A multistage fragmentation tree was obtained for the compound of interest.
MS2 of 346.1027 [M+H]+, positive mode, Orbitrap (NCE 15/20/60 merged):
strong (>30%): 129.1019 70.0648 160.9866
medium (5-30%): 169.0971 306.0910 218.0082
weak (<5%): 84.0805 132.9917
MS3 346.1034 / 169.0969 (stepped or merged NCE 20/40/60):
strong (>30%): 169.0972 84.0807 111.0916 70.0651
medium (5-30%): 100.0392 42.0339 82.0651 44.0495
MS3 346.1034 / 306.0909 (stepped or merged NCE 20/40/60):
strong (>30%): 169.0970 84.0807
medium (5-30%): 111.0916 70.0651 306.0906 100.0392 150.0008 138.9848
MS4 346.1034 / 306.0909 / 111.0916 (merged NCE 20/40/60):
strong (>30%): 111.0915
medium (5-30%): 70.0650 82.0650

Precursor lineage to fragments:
C14H18F2N3O3S+, minus C6H5F2NOS gives C8H13N2O2+
C14H18F2N3O3S+, minus F2H2 gives C14H16N3O3S+, minus C8H5NO3S gives C6H11N2+
Best-fit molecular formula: C14H17F2N3O3S. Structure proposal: CNC(=O)C1CCCN1C(=O)CNC(=O)c1ccsc1C(F)F.
